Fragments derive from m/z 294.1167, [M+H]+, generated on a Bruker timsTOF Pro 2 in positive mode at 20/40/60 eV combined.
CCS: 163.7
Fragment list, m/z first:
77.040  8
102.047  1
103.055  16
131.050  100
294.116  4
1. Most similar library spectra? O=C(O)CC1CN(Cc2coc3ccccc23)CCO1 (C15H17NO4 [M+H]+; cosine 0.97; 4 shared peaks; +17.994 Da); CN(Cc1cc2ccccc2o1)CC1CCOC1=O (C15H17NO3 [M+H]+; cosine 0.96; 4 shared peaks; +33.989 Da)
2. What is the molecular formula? C15H19NO3S
3. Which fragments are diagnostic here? 77.040 = phenyl
4. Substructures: sulfone; tertiary amine; benzene ring; furan
5. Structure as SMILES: CC1CCN(Cc2coc3ccccc23)CCS1(=O)=O
